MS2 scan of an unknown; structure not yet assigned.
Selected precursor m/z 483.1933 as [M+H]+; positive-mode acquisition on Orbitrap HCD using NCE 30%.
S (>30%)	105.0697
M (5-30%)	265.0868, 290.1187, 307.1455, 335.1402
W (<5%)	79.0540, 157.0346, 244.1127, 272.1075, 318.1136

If [M+H]+ is correct, the neutral compound is 483.1933 - 1.0073 = 482.1860 Da.
Only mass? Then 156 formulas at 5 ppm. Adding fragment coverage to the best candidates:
C19H27FN8O4S 0.0 ppm, 98%
C17H29F2N6O6P +1.2 ppm, 100%
C29H26N2O5 +3.8 ppm, 99%
Fragment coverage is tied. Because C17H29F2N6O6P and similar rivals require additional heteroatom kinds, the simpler C29H26N2O5 is chosen (+3.8 ppm; RDBE 18).
Main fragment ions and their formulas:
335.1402 C20H19N2O3+, loss of C9H8O2
318.1136 C20H16NO3+, loss of C9H11NO2
307.1455 C19H19N2O2+, loss of C10H8O3
290.1187 C19H16NO2+, loss of C10H11NO3
105.0697 C8H9+, loss of C21H18N2O5
Proposed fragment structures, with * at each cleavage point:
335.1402 *Nc1c(C)noc1-c1ccc(-c2ccc(C3(C(=O)O)CC3)cc2)cc1
318.1136 *c1c(C)noc1-c1ccc(-c2ccc(C3(C(=O)O)CC3)cc2)cc1
105.0697 *C(C)c1ccccc1
Candidate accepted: Cc1noc(-c2ccc(-c3ccc(C4(C(=O)O)CC4)cc3)cc2)c1NC(=O)OC(C)c1ccccc1, C29H26N2O5.
